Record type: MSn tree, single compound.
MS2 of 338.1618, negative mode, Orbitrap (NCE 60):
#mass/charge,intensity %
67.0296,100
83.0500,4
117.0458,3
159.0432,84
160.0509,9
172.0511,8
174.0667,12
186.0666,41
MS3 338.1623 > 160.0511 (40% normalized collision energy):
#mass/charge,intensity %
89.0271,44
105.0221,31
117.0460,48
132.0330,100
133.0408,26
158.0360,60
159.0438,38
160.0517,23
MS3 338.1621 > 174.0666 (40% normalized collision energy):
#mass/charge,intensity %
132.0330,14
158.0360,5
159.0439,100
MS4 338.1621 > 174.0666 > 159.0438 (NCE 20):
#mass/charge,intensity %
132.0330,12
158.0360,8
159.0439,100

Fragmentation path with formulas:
C18H20N5O2- -(C10H14N2O)-> C8H6N3O-
C18H20N5O2- -(C9H12N2O)-> C9H8N3O- -(CH3)-> C8H5N3O-
Q: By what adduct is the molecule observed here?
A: [M-H]-
Q: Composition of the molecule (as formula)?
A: C18H21N5O2
Q: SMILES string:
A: COc1cccc2c(NC3CC(Cn4ccnc4)CC3O)ncnc12
